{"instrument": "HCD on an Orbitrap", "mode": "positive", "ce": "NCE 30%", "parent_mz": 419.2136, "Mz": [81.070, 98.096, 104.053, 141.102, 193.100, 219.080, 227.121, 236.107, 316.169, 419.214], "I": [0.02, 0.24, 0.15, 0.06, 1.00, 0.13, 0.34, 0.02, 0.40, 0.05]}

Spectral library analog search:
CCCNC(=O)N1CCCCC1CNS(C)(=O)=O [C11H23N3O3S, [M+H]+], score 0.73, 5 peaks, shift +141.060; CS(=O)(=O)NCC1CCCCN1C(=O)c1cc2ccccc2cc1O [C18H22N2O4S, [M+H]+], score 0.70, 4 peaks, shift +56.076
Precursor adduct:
[M+H]+
Neutral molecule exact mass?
418.2072
Predicted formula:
C18H34N4O3S2
What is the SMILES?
CS(=O)(=O)NCC1CCCCN1C(=O)NCC1(N2CCSCC2)CCCC1
